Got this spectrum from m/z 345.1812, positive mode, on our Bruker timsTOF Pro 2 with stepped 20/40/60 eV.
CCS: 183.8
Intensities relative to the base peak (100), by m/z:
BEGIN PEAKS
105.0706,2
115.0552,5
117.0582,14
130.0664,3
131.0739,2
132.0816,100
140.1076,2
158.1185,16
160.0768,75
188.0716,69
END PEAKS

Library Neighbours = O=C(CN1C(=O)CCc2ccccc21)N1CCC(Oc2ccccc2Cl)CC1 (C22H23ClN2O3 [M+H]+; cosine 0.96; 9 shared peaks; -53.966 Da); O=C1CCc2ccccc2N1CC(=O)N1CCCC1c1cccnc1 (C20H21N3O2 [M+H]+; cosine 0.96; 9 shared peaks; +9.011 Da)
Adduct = [M+H]+
Candidate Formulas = C19H24N2O4 (+0.9 ppm), C15H28F3O3P (+3.2 ppm), C9H26Cl2N10 (+5.9 ppm); 51 CHNOPSFCl formulas within 10 ppm
Formula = C19H24N2O4
Fragments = 188.0716 C11H10NO2+; 160.0768 C10H10NO+; 158.1185 C8H16NO2+; 132.0816 C9H10N+; 117.0582 C8H7N+
Groups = carboxylic acid, amide, lactam, benzene ring, piperidine
Smiles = O=C(O)CCC1CCN(C(=O)CN2C(=O)CCc3ccccc32)CC1
